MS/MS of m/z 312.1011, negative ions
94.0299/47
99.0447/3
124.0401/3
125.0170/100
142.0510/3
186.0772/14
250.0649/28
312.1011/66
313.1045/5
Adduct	[M-H]-
Formula	C15H20ClNO4
Fragments	250.0649 C13H13ClNO2-; 186.0772 C8H12NO4-; 125.0170 C7H6Cl-; 94.0299 C5H4NO-
Groups	amide; alcohol; benzene ring; aryl chloride
Smiles	O=C(Cc1ccc(Cl)cc1)NCC1(OCCO)CCOC1
Instrument	Bruker timsTOF Pro 2
Collision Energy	20/40/60 eV combined
Ccs	182.7
